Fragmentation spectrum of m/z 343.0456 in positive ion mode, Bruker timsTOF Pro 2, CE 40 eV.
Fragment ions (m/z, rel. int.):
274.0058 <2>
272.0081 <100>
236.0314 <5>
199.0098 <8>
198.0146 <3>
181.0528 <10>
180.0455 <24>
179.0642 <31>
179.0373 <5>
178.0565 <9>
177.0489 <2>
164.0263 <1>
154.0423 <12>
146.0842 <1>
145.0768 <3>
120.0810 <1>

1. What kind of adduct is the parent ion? [M+H]+
2. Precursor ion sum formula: C13H16ClN4OS2+
3. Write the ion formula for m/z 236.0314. C10H10N3S2+
4. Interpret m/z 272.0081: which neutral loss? C3H5NO
5. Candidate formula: C13H15ClN4OS2
6. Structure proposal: c1(Cl)cc(C)cc(C)c1Nc1nnc(SCCC(N)=O)s1
